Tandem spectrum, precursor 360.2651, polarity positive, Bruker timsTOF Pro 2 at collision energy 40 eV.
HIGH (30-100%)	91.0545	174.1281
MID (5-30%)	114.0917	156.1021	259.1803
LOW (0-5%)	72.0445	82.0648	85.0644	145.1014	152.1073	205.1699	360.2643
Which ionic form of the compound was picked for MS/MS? [M+H]+. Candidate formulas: C21H33N3O2 (+1.5 ppm), C19H38NO3P (-3.1 ppm), C17H29N9 (+9.0 ppm); 15 CHNOPSFCl formulas within 10 ppm. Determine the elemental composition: C21H33N3O2. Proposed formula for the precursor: C21H34N3O2+. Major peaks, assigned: 259.1803 C16H23N2O+; 174.1281 C12H16N+; 156.1021 C8H14NO2+; 114.0917 C6H12NO+; 91.0545 C7H7+. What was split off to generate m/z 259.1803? C5H11NO. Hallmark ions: 91.0545 = benzyl/tropylium. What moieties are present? amide; tertiary amine; benzene ring; piperidine. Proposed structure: CN(C(=O)CCNC(=O)C(C)(C)C)C1CCN(Cc2ccccc2)CC1.
